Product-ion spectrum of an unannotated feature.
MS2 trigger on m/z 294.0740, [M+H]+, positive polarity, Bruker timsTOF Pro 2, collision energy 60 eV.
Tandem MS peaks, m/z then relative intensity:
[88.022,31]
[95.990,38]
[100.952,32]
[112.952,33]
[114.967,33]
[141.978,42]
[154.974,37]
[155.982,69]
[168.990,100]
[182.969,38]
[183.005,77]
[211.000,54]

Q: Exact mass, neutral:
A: 293.0657
Q: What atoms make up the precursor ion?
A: C13H16N3OS2+
Q: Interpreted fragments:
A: 183.005 C7H7N2S2+, 168.990 C6H5N2S2+, 155.982 C5H4N2S2+
Q: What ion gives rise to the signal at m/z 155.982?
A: C5H4N2S2+
Q: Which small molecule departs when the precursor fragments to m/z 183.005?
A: C6H9NO
Q: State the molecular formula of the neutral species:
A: C13H15N3OS2
Q: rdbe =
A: 8
Q: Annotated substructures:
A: amide; aniline nitrogen; thiophene; thiazole; alkyne
Q: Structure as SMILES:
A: C#CCNC(=O)c1cc2sc(N(CC)CC)nc2s1
